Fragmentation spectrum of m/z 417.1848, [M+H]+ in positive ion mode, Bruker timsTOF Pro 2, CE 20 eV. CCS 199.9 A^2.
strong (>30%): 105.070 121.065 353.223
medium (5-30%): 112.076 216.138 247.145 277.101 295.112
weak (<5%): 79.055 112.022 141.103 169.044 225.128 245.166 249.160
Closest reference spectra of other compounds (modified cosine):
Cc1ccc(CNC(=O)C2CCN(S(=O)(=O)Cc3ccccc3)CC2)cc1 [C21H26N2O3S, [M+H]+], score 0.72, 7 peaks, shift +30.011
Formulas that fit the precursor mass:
C22H28N2O4S (+1.3 ppm), C14H32N4O6S2 (+2.9 ppm), C20H31ClFN2O2P (-4.9 ppm); 136 CHNOPSFCl formulas within 10 ppm
What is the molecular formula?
C22H28N2O4S
Neutral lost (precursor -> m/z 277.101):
C8H12O2
Do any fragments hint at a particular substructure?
121.065 = methoxybenzyl
Assigned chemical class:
Organoheterocyclic compounds > Piperidines
Proposed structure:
COc1ccc(CNC(=O)C2CCN(S(=O)(=O)Cc3ccccc3C)CC2)cc1
